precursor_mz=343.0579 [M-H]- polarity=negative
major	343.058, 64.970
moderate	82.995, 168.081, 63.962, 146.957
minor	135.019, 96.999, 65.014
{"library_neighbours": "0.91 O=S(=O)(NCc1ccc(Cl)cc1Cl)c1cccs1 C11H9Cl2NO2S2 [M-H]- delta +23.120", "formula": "C17H16N2O2S2", "fragments": "168.081 C12H10N-; 82.995 C4H3S-; 64.970 HO2S-", "smiles": "Cc1cccc(-c2ncccc2CNS(=O)(=O)c2cccs2)c1", "name": "N-{[2-(3-METHYLPHENYL)PYRIDIN-3-YL]METHYL}THIOPHENE-2-SULFONAMIDE", "instrument": "Orbitrap ID-X", "collision_energy": "NCE 20/45/60 merged"}
